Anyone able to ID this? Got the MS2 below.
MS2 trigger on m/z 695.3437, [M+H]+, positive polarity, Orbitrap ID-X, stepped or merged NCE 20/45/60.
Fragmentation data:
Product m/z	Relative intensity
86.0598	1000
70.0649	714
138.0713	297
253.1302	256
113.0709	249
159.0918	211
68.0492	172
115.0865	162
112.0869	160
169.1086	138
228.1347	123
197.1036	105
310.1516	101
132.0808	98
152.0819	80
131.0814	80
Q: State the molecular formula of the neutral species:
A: C33H43FN10O6
Q: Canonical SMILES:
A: NC(=O)C(Cc1c[nH]c2ccccc12)NC(=O)CNC(=O)C(CCCN=C(N)N)NC(=O)C1CC(O)CN1C(=O)C(N)Cc1ccc(F)cc1
Q: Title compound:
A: Nemifitide
